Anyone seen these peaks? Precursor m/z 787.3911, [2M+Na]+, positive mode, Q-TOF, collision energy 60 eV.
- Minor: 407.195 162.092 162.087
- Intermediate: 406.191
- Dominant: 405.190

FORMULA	C21H26N4O3
SMILES	C#CCN(CC1CCCO1)C(=O)NCCc1ccc(-c2nc(CC)no2)cc1
